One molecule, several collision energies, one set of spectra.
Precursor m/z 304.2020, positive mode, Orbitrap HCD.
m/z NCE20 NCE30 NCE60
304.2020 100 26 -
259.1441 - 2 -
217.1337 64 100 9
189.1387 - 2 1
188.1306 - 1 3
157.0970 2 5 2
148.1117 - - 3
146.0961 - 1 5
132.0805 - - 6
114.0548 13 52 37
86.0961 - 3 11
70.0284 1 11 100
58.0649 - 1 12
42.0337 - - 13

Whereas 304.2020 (C17H26N3O2+) is the most intense fragment under gentle conditions, 70.0284 (C3H4NO+) prevails under harsh ones.
Adduct	[M+H]+
Fragments	217.1337 C13H17N2O+; 114.0548 C5H8NO2+; 70.0284 C3H4NO+; 58.0649 C3H8N+; 42.0337 C2H4N+
Formula	C17H25N3O2
Smiles	Cc1ccc(N2CCN(C(=O)N3CCOCC3)CC2)c(C)c1
